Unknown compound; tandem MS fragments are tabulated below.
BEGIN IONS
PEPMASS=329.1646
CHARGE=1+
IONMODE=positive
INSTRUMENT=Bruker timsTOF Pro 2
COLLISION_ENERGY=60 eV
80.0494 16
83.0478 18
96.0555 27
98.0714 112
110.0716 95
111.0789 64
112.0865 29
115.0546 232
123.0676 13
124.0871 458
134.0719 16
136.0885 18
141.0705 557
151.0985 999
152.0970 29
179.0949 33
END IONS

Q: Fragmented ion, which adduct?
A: [M+H]+
Q: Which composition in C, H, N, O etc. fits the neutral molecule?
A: C14H24N4O3S
Q: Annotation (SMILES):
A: CCc1nnc2n1CCN(C(=O)CS(=O)(=O)CCC(C)C)C2
Q: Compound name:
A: 1-{3-ethyl-5H,6H,7H,8H-[1,2,4]triazolo[4,3-a]pyrazin-7-yl}-2-(3-methylbutanesulfonyl)ethan-1-one
